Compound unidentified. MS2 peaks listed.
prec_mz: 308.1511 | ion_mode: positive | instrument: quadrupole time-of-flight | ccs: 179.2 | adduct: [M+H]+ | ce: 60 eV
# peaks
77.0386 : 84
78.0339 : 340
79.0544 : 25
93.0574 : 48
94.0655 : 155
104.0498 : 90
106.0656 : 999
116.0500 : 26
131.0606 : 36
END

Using [M+H]+, the arithmetic 308.1511 - 1.0073 gives 307.1438 Da for M.
Of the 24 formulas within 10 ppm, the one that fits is C17H17N5O (+1.7 ppm, RDBE 12).
Key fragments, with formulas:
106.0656 C7H8N+, loss of C10H10N4O
104.0498 C7H6N+, loss of C10H12N4O
94.0655 C6H8N+, loss of C11H10N4O
78.0339 C5H4N+, loss of C12H14N4O
77.0386 C6H5+, loss of C11H13N5O; phenyl
Proposed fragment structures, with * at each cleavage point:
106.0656 *CCc1ccccn1
104.0498 *CCc1ccccn1
94.0655 *Cc1ccccn1
78.0339 *c1ccccn1
These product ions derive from O=C(NCCc1ccccn1)Nc1cnn(-c2ccccc2)c1, molecular formula C17H17N5O.
